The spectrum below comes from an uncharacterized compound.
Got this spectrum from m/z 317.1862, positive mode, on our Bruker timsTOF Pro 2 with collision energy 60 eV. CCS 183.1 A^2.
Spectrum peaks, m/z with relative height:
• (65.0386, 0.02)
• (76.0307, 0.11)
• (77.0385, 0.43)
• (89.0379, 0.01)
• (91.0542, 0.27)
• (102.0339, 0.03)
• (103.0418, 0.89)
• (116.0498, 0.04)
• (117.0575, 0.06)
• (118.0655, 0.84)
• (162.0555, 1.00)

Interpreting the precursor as [M+H]+ gives M = 317.1862 - 1.0073, i.e. 316.1789 Da.
Searched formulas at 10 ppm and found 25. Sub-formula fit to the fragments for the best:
C18H24N2O3 +0.7 ppm, 100%
C11H24N8OS -1.4 ppm, 98%
C14H20N8O +9.2 ppm, 100%
Explained-intensity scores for C18H24N2O3 and C14H20N8O are indistinguishable; the molecular formula is C18H24N2O3 (+0.7 ppm, RDBE 8).
Candidate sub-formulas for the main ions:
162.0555 C9H8NO2+, loss of C9H17NO
118.0655 C8H8N+, loss of C10H17NO3
103.0418 C7H5N+, loss of C11H20NO3
91.0542 C7H7+, loss of C11H18N2O3; benzyl/tropylium
77.0385 C6H5+, loss of C12H20N2O3; phenyl
Proposed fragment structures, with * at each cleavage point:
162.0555 *Cc1ccc2c(c1)oc(=O)n2C
Conclusion: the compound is Cn1c(=O)oc2cc(CNC3CCOC4(CCCC4)C3)ccc21, formula C18H24N2O3.
Similar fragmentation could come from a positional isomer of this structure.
